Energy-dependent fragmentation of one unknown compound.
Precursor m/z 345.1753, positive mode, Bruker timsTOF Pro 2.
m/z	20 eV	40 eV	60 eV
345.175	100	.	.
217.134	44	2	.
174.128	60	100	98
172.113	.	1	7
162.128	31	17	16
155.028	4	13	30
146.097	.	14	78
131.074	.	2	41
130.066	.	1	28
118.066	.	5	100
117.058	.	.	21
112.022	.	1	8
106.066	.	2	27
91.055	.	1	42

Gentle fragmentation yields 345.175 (C18H25N4OS+) as the main ion, while stronger fragmentation makes 118.066 (C8H8N+) the main ion.
1. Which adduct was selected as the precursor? [M+H]+
2. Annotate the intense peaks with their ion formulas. 217.134 C13H17N2O+, 174.128 C12H16N+, 162.128 C11H16N+, 155.028 C6H7N2OS+, 146.097 C10H12N+, 131.074 C9H9N+, 130.066 C9H8N+, 118.066 C8H8N+
3. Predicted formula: C18H24N4OS
4. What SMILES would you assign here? Cc1ncsc1CNC(=O)NCc1ccccc1N1CCCCC1
